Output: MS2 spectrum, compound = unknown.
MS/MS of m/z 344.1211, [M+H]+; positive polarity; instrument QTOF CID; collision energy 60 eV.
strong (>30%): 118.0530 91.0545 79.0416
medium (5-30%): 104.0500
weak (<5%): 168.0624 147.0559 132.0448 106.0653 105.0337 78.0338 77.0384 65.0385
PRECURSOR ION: C18H16F2N3O2+
FORMULA: C18H15F2N3O2
RDBE: 12
SMILES: O=C(c1cc(-c2ccncc2)on1)N(Cc1ccccc1)CC(F)F
